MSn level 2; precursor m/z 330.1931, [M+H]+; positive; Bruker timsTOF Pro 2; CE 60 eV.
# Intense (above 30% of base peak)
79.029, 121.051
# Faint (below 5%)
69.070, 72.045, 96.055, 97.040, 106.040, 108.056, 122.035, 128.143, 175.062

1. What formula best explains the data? C17H23N5O2
2. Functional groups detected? amide; pyrimidine
3. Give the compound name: 1-(2,6-dimethylazepan-1-yl)-3-[3-(pyrimidin-2-yl)-1,2,4-oxadiazol-5-yl]propan-1-one
4. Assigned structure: c1cnc(-c2noc(CCC(=O)N3CC(C)CCCC3C)n2)nc1
